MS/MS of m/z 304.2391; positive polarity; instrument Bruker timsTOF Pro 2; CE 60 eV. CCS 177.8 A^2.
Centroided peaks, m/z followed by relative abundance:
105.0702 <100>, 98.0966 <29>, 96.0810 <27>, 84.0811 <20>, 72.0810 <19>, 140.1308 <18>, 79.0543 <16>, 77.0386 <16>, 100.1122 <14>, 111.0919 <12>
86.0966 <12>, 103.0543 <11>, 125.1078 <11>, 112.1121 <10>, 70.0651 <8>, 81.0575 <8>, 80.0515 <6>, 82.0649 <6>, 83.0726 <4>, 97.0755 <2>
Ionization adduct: [M+H]+. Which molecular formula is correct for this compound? C18H29N3O. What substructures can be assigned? amide; tertiary amine; benzene ring. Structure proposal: CCN1CCCN(CC(=O)NCc2cccc(C)c2)C(C)C1.
